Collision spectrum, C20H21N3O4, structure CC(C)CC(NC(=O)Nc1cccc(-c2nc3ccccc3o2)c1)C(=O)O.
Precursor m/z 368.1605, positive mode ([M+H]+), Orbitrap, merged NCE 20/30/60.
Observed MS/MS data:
m/z | Rel. Int. | annotation
44.0493 | 8 | C2H6N+
65.0382 | 7 | C5H5+
86.0960 | 100 | C5H12N+
93.0331 | 2 | C6H5O+
111.0436 | 5 | C6H7O2+
132.1017 | 43 | C6H14NO2+
194.0595 | 2 | C13H8NO+
209.0707 | 2 | C13H9N2O+
211.0864 | 10 | C13H11N2O+
237.0655 | 89 | C14H9N2O2+
322.1548 | 13 | C19H20N3O2+
368.1601 | 11 | C20H22N3O4+
